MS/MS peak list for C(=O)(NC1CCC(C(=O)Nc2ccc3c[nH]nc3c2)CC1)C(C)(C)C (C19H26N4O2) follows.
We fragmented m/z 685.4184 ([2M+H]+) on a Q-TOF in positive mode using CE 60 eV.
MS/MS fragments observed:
126.092=1.000 = C7H12NO+
134.072=0.787 = C7H8N3+
242.130=0.422 = C14H16N3O+
182.156=0.190 = C11H20NO+
160.052=0.064 = C8H6N3O+
182.150=0.052
241.146=0.047 = C14H17N4+
127.074=0.045
81.071=0.025 = C6H9+
210.152=0.023
241.132=0.021
